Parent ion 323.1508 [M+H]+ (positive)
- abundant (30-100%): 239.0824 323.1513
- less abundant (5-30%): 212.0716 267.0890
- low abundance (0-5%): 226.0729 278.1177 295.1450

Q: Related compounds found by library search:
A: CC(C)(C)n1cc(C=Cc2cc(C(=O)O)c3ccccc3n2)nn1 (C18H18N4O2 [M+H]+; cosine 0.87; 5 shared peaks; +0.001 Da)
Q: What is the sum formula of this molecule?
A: C18H18N4O2
Q: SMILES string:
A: CC(C)(C)n1cc(C=Cc2ccc3cc(C(=O)O)ccc3n2)nn1
Q: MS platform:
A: Bruker timsTOF Pro 2
Q: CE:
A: 20 eV
Q: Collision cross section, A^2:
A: 188.0
